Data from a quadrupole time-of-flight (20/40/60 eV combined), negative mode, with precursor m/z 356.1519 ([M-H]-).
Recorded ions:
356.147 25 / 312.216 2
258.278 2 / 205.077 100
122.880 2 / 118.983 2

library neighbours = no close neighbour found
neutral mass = 357.1590
formula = C21H19N5O
fragments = 205.077 C14H9N2-
smiles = CC(Cn1cccn1)NC(=O)c1cc(-c2ccncc2)nc2ccccc12
name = N-[1-(1H-pyrazol-1-yl)propan-2-yl]-2-(pyridin-4-yl)quinoline-4-carboxamide
